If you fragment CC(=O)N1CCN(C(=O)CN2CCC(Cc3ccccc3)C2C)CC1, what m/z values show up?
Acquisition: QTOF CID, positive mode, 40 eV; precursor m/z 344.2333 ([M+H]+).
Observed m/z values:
91.0546 115
96.0810 25
97.0889 25
117.0703 42
129.0706 21
131.0861 307
188.1441 999
